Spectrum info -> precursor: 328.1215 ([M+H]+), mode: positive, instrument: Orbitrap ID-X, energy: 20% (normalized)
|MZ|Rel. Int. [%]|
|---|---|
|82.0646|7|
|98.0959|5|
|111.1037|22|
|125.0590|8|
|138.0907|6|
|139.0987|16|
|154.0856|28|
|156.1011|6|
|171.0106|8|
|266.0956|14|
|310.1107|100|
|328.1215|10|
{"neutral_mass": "327.1140", "formula": "C15H21NO5S", "fragments": "310.1107 C15H20NO4S+; 154.0856 C8H12NO2+; 111.1037 C7H13N+", "neutral_losses": "H2O (water) to 310.1107", "smiles": "COc1cccc(S(=O)(=O)N2CCC(CCC(=O)O)CC2)c1"}
